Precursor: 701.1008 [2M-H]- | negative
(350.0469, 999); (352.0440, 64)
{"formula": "C13H18ClNO6S", "fragments": "350.0469 C13H17ClNO6S-", "rdbe": "5", "instrument": "Bruker timsTOF Pro 2", "collision_energy": "20 eV", "ccs": "251.2"}
